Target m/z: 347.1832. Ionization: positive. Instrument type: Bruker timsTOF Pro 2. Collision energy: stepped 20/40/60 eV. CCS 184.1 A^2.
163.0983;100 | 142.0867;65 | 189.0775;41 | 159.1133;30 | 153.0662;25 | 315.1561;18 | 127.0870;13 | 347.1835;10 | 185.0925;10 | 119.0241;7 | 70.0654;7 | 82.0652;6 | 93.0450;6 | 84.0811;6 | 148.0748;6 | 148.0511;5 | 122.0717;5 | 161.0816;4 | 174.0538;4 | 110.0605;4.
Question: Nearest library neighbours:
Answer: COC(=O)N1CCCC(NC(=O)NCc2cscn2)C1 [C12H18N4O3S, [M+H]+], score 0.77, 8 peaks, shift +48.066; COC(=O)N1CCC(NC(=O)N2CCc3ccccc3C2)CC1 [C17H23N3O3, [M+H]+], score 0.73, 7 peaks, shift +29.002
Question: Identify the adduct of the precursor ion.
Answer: [M+H]+
Question: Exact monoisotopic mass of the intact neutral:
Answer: 346.1753
Question: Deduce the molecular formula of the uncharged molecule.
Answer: C16H22N6O3
Question: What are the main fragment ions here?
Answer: 189.0775 C9H9N4O+, 163.0983 C8H11N4+, 142.0867 C7H12NO2+
Question: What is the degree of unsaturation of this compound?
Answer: 9
Question: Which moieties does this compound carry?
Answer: methoxy, urea, carbamate, pyridine, piperidine, pyrazole
Question: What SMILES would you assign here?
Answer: COC(=O)N1CCCC(NC(=O)Nc2cnc3c(c2)c(C)nn3C)C1
